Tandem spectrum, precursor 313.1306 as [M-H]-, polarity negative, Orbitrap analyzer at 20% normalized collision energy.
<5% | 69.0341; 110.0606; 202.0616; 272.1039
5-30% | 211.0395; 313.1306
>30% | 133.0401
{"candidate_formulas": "C16H18N4O3 (0.0 ppm), C8H20ClFN8O2 (-1.0 ppm), C13H22ClF3N2O (+1.9 ppm), C11H18F4N4O2 (+4.1 ppm); 21 CHNOPSFCl formulas within 5 ppm", "formula": "C16H18N4O3", "rdbe": "10", "smiles": "Cc1noc(C)c1CC(=O)NCCn1cc(-c2ccoc2)cn1"}
